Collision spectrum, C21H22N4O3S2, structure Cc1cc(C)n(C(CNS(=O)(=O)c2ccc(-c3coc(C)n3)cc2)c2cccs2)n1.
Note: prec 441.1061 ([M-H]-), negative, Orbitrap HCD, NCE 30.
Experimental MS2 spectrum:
S (> 30 %):
82.9954	191.0640	237.0333
M (5–30 %):
94.9954	95.0608	157.0762
W (≤ 5 %):
171.0115
